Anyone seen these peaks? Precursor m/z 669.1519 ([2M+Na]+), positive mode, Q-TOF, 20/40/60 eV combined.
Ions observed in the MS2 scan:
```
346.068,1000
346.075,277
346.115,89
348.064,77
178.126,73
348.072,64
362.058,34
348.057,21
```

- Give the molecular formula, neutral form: C13H16F3NO3S
- functional_groups: amide, sulfone, benzene ring, trifluoromethyl
- Structural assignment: S(=O)(=O)(CC)CC(C)NC(=O)c1ccc(C(F)(F)F)cc1
